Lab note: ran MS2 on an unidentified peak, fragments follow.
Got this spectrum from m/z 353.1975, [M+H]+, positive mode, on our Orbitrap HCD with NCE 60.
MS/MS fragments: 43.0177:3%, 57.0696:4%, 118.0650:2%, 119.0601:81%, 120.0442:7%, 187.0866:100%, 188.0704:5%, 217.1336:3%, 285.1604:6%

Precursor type [M+H]+; M(neutral) = 353.1975 - 1.0073 = 352.1902 Da.
Formula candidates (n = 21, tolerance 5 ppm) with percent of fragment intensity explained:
C20H24N4O2 +0.8 ppm, 100%
C17H25FN4O3 -2.4 ppm, 100%
C15H25ClN8 +3.3 ppm, 93%
C18H29N2O3P -3.8 ppm, 97%
Equal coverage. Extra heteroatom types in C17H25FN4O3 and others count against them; C20H24N4O2 stands (+0.8 ppm, RDBE 11).
Assigned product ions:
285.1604 C17H21N2O2+, loss of C3H4N2
187.0866 C11H11N2O+, loss of C9H14N2O
120.0442 C7H6NO+, loss of C13H19N3O
57.0696 C4H9+, loss of C16H16N4O2; butyl cation
Cleaved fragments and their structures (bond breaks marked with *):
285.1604 *Cc1nc(-c2ccc(NC(=O)CC(C)(C)C)cc2)oc1C
187.0866 *Cc1nc(-c2ccc(N*)cc2)oc1C
120.0442 *C(=O)Nc1ccc(*)cc1
57.0696 *C(C)(C)C
Structure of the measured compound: 3,3-DIMETHYL-N-(4-{5-METHYL-4-[(1H-PYRAZOL-1-YL)METHYL]-1,3-OXAZOL-2-YL}PHENYL)BUTANAMIDE, C20H24N4O2, Cc1oc(-c2ccc(NC(=O)CC(C)(C)C)cc2)nc1Cn1cccn1.
